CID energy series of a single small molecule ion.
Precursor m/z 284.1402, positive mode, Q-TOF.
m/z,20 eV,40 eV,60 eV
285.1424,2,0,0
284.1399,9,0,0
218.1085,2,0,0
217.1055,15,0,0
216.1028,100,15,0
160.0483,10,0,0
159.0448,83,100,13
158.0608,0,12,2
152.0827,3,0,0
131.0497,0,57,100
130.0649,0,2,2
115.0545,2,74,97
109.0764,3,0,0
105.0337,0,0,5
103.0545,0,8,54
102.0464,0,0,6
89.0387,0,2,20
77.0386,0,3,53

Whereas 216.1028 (C13H14NO2+) is the most intense fragment under gentle conditions, 131.0497 (C9H7O+) prevails under harsh ones.
Adduct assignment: [M+H]+
Annotate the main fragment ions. 216.1028 C13H14NO2+; 159.0448 C10H7O2+; 158.0608 C10H8NO+; 131.0497 C9H7O+; 115.0545 C9H7+; 103.0545 C8H7+; 89.0387 C7H5+; 77.0386 C6H5+
What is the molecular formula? C16H17N3O2
Which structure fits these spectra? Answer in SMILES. CC(Cn1cccn1)NC(=O)C1=Cc2ccccc2OC1
What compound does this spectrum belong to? N-[1-(1H-pyrazol-1-yl)propan-2-yl]-2H-chromene-3-carboxamide
